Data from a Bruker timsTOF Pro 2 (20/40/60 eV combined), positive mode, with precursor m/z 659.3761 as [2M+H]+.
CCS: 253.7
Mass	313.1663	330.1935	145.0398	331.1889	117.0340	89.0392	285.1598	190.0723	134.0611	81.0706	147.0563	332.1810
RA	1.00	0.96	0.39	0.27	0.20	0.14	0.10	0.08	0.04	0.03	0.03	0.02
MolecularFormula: C17H23N5O2. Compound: 4-{2-[4-(oxan-4-yl)butyl]-2H-1,2,3,4-tetrazol-5-yl}benzamide. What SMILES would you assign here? c1cc(-c2nnn(CCCCC3CCOCC3)n2)ccc1C(N)=O.
